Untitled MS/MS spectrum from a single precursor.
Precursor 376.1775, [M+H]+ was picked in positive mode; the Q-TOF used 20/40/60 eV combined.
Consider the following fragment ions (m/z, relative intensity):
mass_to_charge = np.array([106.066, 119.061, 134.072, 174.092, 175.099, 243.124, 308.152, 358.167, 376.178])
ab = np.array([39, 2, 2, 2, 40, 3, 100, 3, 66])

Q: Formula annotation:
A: C21H21N5O2
Q: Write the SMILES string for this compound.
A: Cc1nc(-c2cccc(NC(=O)Cc3ccc(NC(=O)C4CC4)cc3)c2)n[nH]1
